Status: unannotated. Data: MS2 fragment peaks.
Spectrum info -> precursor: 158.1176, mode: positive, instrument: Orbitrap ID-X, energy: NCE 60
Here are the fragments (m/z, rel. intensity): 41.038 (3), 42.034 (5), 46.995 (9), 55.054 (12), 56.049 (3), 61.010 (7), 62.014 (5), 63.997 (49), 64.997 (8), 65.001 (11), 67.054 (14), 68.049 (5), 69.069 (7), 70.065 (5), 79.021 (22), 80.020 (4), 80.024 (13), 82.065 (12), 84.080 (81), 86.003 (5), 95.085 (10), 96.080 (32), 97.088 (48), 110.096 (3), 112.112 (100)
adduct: [M+H]+
precursor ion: C8H16NO2+
neutral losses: CH2O2 (formic acid (or H2O + CO)) to 112.112, C3H6O2 (C3H6O2 (methyl acetate or propionic acid)) to 84.080
diagnostic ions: 84.080 = tetrahydropyridinium (piperidine type)
formula: C8H15NO2
smiles: CC1(C)CCCNC1C(=O)O
name: 3,3-dimethylpiperidine-2-carboxylic Acid
